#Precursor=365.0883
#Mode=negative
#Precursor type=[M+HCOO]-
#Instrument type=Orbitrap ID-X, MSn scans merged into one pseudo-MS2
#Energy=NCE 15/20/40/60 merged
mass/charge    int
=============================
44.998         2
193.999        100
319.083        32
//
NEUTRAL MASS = 320.0903
CANDIDATE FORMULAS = C14H16ClF3N2O (-0.7 ppm), C9H22ClN2O6P (-0.9 ppm), C11H19F3O5S (-1.4 ppm), C16H20Cl2F2 (-2.9 ppm); 37 CHNOPSFCl formulas within 5 ppm
FORMULA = C14H16ClF3N2O
FRAGMENTS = 319.083 C14H15ClF3N2O-; 193.999 C7H4ClF3N-
SMILES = O=C(Nc1ccc(Cl)c(C(F)(F)F)c1)NC1CCCCC1
